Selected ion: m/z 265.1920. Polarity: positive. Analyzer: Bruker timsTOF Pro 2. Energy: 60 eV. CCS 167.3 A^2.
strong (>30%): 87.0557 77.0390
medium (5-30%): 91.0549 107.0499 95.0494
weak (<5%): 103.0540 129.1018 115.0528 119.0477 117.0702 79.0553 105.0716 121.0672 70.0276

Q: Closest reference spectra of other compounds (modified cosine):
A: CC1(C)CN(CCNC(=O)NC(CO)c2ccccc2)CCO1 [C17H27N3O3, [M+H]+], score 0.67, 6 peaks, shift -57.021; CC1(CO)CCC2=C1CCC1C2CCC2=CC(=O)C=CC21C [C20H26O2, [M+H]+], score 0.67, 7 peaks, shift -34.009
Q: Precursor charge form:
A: [M+H]+
Q: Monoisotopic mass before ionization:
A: 264.1838
Q: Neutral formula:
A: C15H24N2O2
Q: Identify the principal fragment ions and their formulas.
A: 91.0549 C7H7+, 87.0557 C3H7N2O+, 77.0390 C6H5+
Q: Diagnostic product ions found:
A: 91.0549 = benzyl/tropylium; 77.0390 = phenyl
Q: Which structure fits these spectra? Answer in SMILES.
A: CC(C)NC(=O)NCCOc1ccccc1C(C)C
